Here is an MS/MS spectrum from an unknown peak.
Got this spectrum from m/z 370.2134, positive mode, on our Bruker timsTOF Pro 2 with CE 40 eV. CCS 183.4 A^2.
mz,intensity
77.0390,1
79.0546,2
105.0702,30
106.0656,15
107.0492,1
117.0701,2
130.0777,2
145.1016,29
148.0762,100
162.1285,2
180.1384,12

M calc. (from [M+H]+): 370.2134 - 1.0073 = 369.2061 Da
Taking C21H27N3O3 from the 44 candidates at 10 ppm (+2.4 ppm error, RDBE 10).
Going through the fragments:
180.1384 C11H18NO+, loss of C10H10N2O2
148.0762 C9H10NO+, loss of C12H18N2O2
145.1016 C11H13+, loss of C10H15N3O3
106.0656 C7H8N+, loss of C14H20N2O3
105.0702 C8H9+, loss of C13H19N3O3
Substructures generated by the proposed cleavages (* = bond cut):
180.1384 *NCC(CO)Cc1ccc(C)cc1
148.0762 *Cc1cccc(NC(C)=O)c1
145.1016 *CC(C*)Cc1ccc(C)cc1
105.0702 *Cc1ccc(C)cc1
So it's CC(=O)Nc1cccc(CNC(=O)NCC(CO)Cc2ccc(C)cc2)c1, which fits C21H27N3O3.
